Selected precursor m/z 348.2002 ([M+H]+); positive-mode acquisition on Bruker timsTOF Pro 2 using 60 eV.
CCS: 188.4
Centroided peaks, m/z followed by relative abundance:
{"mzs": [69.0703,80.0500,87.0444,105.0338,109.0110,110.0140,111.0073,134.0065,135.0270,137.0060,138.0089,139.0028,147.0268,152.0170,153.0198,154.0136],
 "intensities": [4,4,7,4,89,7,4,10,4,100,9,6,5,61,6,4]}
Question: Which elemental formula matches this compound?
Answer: C20H29NO2S
Question: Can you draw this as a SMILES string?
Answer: O=C(NC1CCCCCCC1)c1ccccc1SCC1CCCO1
